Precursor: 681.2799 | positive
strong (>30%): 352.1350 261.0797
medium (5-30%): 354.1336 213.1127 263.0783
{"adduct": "[2M+Na]+", "formula": "C19H23NO2S", "precursor_ion": "C38H46N2NaO4S2+", "fragments": "352.1350 C19H23NNaO2S+", "instrument": "Bruker timsTOF Pro 2", "collision_energy": "40 eV", "ccs": "253.7"}
